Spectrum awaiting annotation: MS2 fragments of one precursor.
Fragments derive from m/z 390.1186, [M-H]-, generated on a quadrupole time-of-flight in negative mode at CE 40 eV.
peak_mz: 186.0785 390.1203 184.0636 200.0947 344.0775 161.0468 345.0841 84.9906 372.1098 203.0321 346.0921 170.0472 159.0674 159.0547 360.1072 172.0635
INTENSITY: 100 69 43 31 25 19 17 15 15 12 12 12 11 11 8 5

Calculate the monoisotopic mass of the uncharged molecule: 391.1256. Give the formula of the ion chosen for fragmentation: C18H15F3N5O2-. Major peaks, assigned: 344.0775 C16H9F3N5O-; 200.0947 C10H10N5-; 186.0785 C9H8N5-. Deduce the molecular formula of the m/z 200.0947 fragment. C10H10N5-. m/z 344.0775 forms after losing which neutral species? C2H6O. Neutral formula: C18H16F3N5O2. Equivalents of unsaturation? 12. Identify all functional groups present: benzene ring, pyridine, morpholine, pyrimidine, trifluoromethyl. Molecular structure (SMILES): Nc1ccc2c(N3CCOC(c4cccc(OC(F)(F)F)c4)C3)ncnc2n1.
